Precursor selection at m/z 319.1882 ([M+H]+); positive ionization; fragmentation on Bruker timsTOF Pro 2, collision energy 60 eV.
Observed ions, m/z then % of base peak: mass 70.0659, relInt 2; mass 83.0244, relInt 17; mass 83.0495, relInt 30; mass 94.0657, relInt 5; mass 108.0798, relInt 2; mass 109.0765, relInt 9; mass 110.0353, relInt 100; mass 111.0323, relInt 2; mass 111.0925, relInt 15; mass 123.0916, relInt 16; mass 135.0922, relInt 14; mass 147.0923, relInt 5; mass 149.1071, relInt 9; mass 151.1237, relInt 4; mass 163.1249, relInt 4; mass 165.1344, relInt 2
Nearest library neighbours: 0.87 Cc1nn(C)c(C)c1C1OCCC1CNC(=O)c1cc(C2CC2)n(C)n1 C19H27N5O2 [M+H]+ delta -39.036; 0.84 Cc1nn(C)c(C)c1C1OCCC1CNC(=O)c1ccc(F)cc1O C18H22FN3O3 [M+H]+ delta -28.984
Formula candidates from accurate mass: C17H25F3O2 (+0.8 ppm), C15H22N6O2 (+1.6 ppm), C9H24F2N6O4 (-5.6 ppm); 24 CHNOPSFCl formulas within 10 ppm
Composition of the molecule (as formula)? C15H22N6O2
Deduce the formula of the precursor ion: C15H23N6O2+
Peak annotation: 149.1071 C9H13N2+, 147.0923 C9H11N2+, 135.0922 C8H11N2+, 123.0916 C7H11N2+, 111.0925 C6H11N2+, 110.0353 C4H4N3O+, 109.0765 C6H9N2+, 83.0495 C5H7O+
Suggested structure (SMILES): Cc1nn(C)c(C)c1C1OCCC1CNC(=O)c1cnn(C)n1
